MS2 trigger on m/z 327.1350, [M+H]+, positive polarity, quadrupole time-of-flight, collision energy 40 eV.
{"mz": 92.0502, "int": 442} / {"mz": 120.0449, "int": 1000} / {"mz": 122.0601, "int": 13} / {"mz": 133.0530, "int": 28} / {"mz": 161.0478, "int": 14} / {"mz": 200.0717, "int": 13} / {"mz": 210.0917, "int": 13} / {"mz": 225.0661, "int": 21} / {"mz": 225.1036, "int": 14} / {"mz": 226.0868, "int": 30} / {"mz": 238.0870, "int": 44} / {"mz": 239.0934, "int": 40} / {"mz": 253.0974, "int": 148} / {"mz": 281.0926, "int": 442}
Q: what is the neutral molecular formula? C18H18N2O4. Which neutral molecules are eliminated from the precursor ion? C2H6O (ethanol) to 281.0926. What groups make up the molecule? ester; amide; benzene ring; pyridine. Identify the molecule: ethyl 4-(5-methylpyridine-3-carbonyl)-3,4-dihydro-2H-1,4-benzoxazine-6-carboxylate. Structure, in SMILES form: CCOC(=O)c1ccc2c(c1)N(C(=O)c1cncc(C)c1)CCO2.
